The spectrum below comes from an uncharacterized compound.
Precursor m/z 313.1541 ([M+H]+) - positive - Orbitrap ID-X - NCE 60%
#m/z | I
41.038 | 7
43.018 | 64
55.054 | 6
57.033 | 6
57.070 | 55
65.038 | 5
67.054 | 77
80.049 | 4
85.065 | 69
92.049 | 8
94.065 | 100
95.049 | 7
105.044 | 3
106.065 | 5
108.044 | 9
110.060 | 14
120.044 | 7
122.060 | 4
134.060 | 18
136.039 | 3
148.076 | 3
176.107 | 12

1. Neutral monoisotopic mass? 312.1474
2. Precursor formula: C18H21N2O3+
3. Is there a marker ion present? 57.070 = butyl cation
4. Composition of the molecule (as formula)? C18H20N2O3
5. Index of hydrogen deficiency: 10
6. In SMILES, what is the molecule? O=C(Nc1ccccc1)Nc1ccccc1OCC1CCCO1
